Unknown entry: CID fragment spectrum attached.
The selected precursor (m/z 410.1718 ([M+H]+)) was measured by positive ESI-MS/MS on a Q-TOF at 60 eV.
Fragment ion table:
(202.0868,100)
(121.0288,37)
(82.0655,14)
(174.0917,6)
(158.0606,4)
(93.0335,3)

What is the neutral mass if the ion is [M+H]+? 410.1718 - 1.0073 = 409.1645 Da.
Elemental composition C22H23N3O5 (+1.8 ppm, RDBE 13), picked from 135 formulas within 10 ppm.
Major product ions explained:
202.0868 C12H12NO2+, loss of C10H12N2O3
174.0917 C11H12NO+, loss of C11H12N2O4
158.0606 C10H8NO+, loss of C12H16N2O4
82.0655 C5H8N+, loss of C17H16N2O5
Note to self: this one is COC(=O)CNC(=O)c1ccc(NC(=O)c2ccc(N3CCCCC3=O)cc2)cc1, C22H23N3O5.
